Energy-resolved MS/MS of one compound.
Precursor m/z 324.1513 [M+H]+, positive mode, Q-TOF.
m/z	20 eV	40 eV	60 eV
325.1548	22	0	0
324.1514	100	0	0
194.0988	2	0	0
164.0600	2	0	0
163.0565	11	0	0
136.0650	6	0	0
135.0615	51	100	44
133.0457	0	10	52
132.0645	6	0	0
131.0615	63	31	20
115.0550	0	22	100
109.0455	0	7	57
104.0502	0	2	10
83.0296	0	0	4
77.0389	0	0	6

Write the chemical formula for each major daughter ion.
163.0565 C10H8FO+; 135.0615 C9H8F+; 133.0457 C9H6F+; 109.0455 C7H6F+
Molecular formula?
C19H18FN3O
Best-matching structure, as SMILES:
CN(Cc1nc2ccccc2[nH]1)C(=O)C1(c2ccc(F)cc2)CC1
Annotated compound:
N-[(1H-1,3-benzodiazol-2-yl)methyl]-1-(4-fluorophenyl)-N-methylcyclopropane-1-carboxamide
